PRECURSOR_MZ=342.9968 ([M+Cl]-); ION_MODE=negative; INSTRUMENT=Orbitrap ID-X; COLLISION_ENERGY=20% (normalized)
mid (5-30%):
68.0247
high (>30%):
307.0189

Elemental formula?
C12H13BrN4O
For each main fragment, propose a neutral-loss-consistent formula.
307.0189 C12H12BrN4O-
Report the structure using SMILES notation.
CC(CNC(=O)c1cccc(Br)c1)n1cncn1
